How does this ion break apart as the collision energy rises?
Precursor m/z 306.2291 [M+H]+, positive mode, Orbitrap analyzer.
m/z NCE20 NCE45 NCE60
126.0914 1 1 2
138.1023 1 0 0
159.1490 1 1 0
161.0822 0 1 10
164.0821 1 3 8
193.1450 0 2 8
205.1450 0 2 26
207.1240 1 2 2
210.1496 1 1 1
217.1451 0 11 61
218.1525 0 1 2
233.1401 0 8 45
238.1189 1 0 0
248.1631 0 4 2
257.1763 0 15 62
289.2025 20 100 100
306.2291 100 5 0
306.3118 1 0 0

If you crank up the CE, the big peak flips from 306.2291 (C16H28N5O+) to 289.2025 (C16H25N4O+).
Fragments	289.2025 C16H25N4O+, 257.1763 C15H21N4+, 233.1401 C12H17N4O+, 217.1451 C12H17N4+, 205.1450 C11H17N4+, 161.0822 C8H9N4+
Formula	C16H27N5O
Smiles	C1CC(C)CCN1c1cc(N2CC(OC)CC2CN)ncn1
